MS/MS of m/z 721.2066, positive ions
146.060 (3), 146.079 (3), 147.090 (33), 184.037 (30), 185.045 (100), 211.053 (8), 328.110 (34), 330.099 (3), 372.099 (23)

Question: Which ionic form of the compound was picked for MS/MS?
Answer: [2M+Na]+
Question: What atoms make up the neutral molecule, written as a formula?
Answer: C16H19N3O4S
Question: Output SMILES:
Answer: CC(C)Cn1cnc(S(=O)(=O)N2CCc3cccc(C(=O)O)c32)c1
Question: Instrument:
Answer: Bruker timsTOF Pro 2
Question: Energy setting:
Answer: 60 eV
Question: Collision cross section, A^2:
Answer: 260.3
